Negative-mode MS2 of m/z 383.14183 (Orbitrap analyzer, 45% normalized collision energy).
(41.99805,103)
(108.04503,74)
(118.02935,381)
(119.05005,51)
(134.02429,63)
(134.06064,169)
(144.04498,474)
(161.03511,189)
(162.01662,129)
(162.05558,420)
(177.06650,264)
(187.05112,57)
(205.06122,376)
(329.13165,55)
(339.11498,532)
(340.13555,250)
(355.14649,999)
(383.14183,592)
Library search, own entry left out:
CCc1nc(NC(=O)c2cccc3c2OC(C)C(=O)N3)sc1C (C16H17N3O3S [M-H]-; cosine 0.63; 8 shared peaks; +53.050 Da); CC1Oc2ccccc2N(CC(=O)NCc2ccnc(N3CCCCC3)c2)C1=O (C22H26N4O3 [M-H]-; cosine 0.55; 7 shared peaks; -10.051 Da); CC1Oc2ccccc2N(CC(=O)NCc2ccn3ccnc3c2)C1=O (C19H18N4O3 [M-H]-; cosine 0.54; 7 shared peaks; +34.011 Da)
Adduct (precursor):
[M-H]-
What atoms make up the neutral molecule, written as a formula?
C21H21FN2O4
Loss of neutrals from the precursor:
CO (carbon monoxide) to 355.14649; CHNO (isocyanic acid) to 340.13555
Which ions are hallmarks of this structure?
41.99805 = cyanate
Rings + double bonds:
12
SMILES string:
CC1Oc2c(cccc2C(=O)NC2(c3ccc(F)cc3)CCOCC2)NC1=O
